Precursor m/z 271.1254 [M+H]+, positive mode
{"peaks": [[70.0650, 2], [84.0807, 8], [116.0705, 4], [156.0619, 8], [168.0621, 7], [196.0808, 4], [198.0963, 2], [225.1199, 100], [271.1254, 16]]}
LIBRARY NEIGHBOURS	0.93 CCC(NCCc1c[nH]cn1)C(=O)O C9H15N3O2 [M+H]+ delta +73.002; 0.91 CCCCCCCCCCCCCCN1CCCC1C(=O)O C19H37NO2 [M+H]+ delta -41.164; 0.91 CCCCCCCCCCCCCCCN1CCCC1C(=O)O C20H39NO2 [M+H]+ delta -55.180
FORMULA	C13H16F2N2O2
FRAGMENTS	225.1199 C12H15F2N2+; 156.0619 C8H8F2N+; 84.0807 C5H10N+
RDBE	6
SMILES	CC(C(=O)O)N1CCN(c2cc(F)ccc2F)CC1
INSTRUMENT	Orbitrap ID-X
COLLISION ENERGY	NCE 30
